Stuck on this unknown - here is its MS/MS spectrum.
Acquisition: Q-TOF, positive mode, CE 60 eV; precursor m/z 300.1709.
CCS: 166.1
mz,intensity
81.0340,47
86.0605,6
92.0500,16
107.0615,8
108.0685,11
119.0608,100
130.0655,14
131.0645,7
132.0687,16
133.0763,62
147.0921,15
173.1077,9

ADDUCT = [M+H]+
NEUTRAL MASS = 299.1634
PRECURSOR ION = C17H22N3O2+
FRAGMENTS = 133.0763 C8H9N2+, 119.0608 C7H7N2+, 81.0340 C5H5O+
FORMULA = C17H21N3O2
RDBE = 9
SMILES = NC(=O)C1CCN(c2ccccc2NCc2ccco2)CC1
